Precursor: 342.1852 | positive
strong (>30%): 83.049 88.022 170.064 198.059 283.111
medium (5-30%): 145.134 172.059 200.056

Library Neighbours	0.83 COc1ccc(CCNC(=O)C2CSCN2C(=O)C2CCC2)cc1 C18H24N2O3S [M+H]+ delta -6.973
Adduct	[M+H]+
Candidate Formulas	C16H24F5NO (+0.3 ppm), C13H28FN3O4S (-1.6 ppm), C16H27N3O3S (+1.8 ppm), C14H32NO4PS (-3.1 ppm), C21H24FNO2 (-3.5 ppm); 39 CHNOPSFCl formulas within 10 ppm
Formula	C16H27N3O3S
Precursor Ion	C16H28N3O3S+
Fragments	283.111 C13H19N2O3S+; 198.059 C9H12NO2S+; 170.064 C8H12NOS+; 88.022 C3H6NS+; 83.049 C5H7O+
Smiles	CCN(CC(=O)NC(C)C)C(=O)C1CSCN1C(=O)C1CCC1
Name	2-[1-(3-cyclobutanecarbonyl-1,3-thiazolidin-4-yl)-N-ethylformamido]-N-(propan-2-yl)acetamide
Instrument	Bruker timsTOF Pro 2
Collision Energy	20/40/60 eV combined
Ccs	181.7
